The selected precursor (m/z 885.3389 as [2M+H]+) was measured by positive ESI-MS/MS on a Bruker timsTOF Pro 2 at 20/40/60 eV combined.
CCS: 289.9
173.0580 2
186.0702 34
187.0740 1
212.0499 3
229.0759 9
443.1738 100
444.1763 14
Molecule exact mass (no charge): 442.1650. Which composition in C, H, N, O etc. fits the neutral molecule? C20H25F3N4O2S. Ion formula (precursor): C40H51F6N8O4S2+. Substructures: urea, benzene ring, trifluoromethyl. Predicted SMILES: CC(C)CC(NC(=O)Nc1nnc(C2CCOCC2)s1)c1cccc(C(F)(F)F)c1.
